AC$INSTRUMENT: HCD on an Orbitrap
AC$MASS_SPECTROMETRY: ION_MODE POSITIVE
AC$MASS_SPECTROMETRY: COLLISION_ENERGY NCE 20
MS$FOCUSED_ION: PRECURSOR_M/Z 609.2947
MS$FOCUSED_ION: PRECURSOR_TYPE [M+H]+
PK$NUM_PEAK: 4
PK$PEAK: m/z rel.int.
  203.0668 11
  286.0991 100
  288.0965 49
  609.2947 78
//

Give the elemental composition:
C37H40N2O6
